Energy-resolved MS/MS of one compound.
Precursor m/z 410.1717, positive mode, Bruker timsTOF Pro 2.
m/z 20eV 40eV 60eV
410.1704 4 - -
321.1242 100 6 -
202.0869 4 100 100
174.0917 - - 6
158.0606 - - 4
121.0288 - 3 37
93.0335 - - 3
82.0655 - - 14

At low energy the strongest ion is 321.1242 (C19H17N2O3+), but at high energy 202.0869 (C12H12NO2+) outgrows it.
Precursor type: [M+H]+. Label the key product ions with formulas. 321.1242 C19H17N2O3+; 202.0869 C12H12NO2+; 82.0655 C5H8N+. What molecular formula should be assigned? C22H23N3O5. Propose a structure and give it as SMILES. COC(=O)CNC(=O)c1ccc(NC(=O)c2ccc(N3CCCCC3=O)cc2)cc1.
